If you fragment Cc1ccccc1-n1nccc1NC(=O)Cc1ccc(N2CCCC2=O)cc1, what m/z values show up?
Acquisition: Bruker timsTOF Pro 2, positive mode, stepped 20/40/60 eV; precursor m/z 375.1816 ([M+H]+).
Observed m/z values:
mass:375.1828, h:97
mass:174.1009, h:100
mass:157.0762, h:4
mass:147.0920, h:17
mass:133.0765, h:15
mass:132.0690, h:19
mass:131.0739, h:4
mass:130.0654, h:8
mass:120.0812, h:14
mass:106.0655, h:7
Ion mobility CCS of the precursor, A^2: 185.1
